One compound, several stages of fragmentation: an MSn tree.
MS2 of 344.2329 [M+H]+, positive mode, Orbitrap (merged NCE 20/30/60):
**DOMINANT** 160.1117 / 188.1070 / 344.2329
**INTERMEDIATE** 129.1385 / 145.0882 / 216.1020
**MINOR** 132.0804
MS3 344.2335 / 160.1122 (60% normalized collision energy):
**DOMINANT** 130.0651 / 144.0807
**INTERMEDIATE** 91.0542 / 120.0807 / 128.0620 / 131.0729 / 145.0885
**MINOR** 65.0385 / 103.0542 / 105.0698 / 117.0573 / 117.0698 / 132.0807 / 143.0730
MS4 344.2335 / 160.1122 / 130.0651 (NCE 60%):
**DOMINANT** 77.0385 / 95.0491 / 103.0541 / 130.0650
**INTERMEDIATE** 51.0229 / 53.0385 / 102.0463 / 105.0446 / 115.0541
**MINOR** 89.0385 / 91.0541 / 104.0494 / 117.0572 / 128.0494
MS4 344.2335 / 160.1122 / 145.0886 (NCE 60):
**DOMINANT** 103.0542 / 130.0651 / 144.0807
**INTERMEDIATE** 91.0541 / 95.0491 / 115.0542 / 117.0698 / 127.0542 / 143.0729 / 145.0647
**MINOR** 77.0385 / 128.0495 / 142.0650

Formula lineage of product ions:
C20H30N3O2+, minus C9H16N2O2 gives C11H14N+, minus C2H6 gives C9H8N+
C20H30N3O2+, minus C9H16N2O2 gives C11H14N+, minus CH3 gives C10H11N+
{"formula": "C20H29N3O2", "name": "3,3,5-TRIMETHYL-1-[2-OXO-2-(4-PROPYLPIPERAZIN-1-YL)ETHYL]-2,3-DIHYDRO-1H-INDOL-2-ONE", "smiles": "C1CN(CCC)CCN1C(=O)CN1C(=O)C(C)(C)c2cc(C)ccc21"}
